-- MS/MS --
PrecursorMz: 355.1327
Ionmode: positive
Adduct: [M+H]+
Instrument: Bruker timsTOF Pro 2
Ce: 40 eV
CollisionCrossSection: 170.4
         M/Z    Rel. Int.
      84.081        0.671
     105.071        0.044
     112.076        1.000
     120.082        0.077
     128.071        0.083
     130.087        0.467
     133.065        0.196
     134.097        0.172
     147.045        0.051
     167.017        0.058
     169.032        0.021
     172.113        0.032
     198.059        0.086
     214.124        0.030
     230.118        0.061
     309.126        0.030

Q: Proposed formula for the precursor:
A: C16H23N2O5S+
Q: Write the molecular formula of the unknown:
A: C16H22N2O5S
Q: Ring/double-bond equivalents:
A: 7
Q: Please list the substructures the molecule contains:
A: carboxylic acid; amide; sulfonamide; benzene ring; piperidine
Q: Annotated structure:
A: CNS(=O)(=O)c1ccc(CCC(=O)N2CCCC(C(=O)O)C2)cc1
Q: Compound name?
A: 1-{3-[4-(methylsulfamoyl)phenyl]propanoyl}piperidine-3-carboxylic acid
